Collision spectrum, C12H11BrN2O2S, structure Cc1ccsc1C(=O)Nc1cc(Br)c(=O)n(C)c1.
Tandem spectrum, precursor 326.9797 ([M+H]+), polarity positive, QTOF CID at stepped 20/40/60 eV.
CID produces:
(326.979, 100) [C12H12BrN2O2S+]
(125.006, 98) [C6H5OS+]
(228.961, 52) [C7H6BrN2O2+]
(97.010, 12) [C5H5S+]
(122.048, 12) [C6H6N2O+]
(202.982, 12) [C6H8BrN2O+]
CCS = 163.9
